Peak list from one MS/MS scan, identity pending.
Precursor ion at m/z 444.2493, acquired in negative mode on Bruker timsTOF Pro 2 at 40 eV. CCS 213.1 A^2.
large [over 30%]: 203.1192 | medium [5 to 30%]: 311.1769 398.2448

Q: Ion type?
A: [M+HCOO]-
Q: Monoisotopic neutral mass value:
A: 399.2522
Q: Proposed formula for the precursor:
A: C24H34N3O5-
Q: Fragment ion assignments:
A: 398.2448 C23H32N3O3-, 311.1769 C19H23N2O2-, 203.1192 C12H15N2O-
Q: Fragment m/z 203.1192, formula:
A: C12H15N2O-
Q: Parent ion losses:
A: CH2O2 (formic acid from the adduct) to 398.2448
Q: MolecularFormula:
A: C23H33N3O3
Q: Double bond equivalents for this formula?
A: 9
Q: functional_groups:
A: amide, tertiary amine, benzene ring, piperidine, morpholine
Q: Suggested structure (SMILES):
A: O=C(NC1CCN(C(=O)CC2(N3CCOCC3)CCCC2)CC1)c1ccccc1
